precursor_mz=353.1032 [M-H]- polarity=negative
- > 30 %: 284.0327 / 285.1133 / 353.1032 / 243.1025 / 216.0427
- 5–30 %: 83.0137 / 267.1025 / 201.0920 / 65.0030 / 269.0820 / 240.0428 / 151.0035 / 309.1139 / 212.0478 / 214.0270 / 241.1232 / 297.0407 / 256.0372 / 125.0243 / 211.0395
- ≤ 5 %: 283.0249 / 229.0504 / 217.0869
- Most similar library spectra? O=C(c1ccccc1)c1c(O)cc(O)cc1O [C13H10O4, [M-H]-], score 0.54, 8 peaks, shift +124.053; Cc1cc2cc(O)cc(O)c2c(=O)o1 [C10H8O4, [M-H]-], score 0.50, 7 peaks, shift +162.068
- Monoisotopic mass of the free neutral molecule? 354.1103
- What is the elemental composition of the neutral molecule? C20H18O6
- Fragment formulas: 284.0327 C15H8O6-, 240.0428 C14H8O4-, 151.0035 C7H3O4-
- How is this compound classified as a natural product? Shikimates and Phenylpropanoids > Isoflavonoids
- Translate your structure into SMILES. CC(C)=CCc1c(O)ccc(-c2coc3cc(O)cc(O)c3c2=O)c1O
- What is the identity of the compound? Licoisoflavone A
- Dominant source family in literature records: Fabaceae
- Instrument: Orbitrap ID-X
- Energy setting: NCE 45%
